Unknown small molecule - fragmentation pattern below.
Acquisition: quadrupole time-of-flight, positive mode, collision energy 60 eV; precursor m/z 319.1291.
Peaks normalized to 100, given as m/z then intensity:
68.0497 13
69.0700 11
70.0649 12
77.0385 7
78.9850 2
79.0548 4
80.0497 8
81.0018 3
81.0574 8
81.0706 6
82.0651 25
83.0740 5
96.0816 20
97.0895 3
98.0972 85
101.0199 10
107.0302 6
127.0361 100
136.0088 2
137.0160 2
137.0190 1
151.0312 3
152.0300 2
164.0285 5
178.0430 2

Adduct [M+H]+ -> M = 319.1291 - 1.0073 = 318.1218 Da
58 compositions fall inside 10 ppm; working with C14H20F2N2O2S (+1.5 ppm; RDBE 5).
Explaining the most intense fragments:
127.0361 C7H5F2+, loss of C7H16N2O2S
98.0972 C6H12N+, loss of C8H9F2NO2S
96.0816 C6H10N+, loss of C8H11F2NO2S
82.0651 C5H8N+, loss of C9H13F2NO2S
81.0574 C5H7N+, loss of C9H14F2NO2S
77.0385 C6H5+, loss of C8H16F2N2O2S; phenyl
70.0649 C4H8N+, loss of C10H13F2NO2S
69.0700 C5H9+, loss of C9H12F2N2O2S
68.0497 C4H6N+, loss of C10H15F2NO2S
Proposed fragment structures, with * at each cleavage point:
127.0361 *Cc1cc(F)ccc1F
98.0972 *C1CCN(*)CC1C
96.0816 *C1CCN(*)CC1C
Structure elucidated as CC1CN(S(C)(=O)=O)CCC1NCc1cc(F)ccc1F; its formula is C14H20F2N2O2S.
